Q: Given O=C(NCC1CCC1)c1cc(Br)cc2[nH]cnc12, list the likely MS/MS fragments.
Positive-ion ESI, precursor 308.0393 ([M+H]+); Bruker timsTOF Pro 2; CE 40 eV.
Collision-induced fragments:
strong (>30%): 194.956 [C7H4BrN2+] 222.951 [C8H4BrN2O+]
medium (5-30%): 143.048 221.967 [C8H5BrN3+]
weak (<5%): 116.038 [C7H4N2+] 167.945
